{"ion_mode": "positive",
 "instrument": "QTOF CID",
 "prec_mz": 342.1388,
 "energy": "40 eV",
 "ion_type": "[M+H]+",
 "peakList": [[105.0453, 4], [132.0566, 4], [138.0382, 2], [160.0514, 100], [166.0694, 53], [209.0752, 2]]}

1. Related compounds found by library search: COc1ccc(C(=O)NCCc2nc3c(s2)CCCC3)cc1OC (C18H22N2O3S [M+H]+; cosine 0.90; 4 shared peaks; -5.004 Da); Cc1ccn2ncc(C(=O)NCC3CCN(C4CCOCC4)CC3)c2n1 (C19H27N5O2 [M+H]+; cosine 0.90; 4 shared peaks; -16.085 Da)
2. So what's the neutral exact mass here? 341.1310
3. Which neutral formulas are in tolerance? C17H19N5OS (+1.4 ppm), C11H21F2N5O3S (-5.3 ppm), C11H19ClF3N7 (-8.0 ppm); 55 CHNOPSFCl formulas within 10 ppm
4. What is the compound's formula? C17H19N5OS
5. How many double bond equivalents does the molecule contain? 11
6. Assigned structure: Cc1nn2cccnc2c1C(=O)NCCc1nc2c(s1)CCCC2
